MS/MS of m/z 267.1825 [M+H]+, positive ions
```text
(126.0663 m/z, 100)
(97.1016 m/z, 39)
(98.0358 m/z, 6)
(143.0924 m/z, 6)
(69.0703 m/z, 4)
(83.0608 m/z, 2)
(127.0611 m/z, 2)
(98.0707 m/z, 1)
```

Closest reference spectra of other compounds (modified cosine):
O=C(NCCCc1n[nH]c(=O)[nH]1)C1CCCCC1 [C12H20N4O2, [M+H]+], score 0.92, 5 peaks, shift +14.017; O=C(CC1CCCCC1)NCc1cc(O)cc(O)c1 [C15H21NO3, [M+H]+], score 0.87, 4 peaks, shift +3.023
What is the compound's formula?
C13H22N4O2
What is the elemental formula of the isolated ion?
C13H23N4O2+
Major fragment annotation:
143.0924 C5H11N4O+; 126.0663 C5H8N3O+; 98.0358 C3H4N3O+; 97.1016 C7H13+; 69.0703 C5H9+
Product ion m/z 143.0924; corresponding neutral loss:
C8H12O
Identify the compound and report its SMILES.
O=C(NCCCc1nc(=O)[nH][nH]1)C1CCCCCC1
Instrument:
Bruker timsTOF Pro 2
Collision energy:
40 eV
CCS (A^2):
170.4
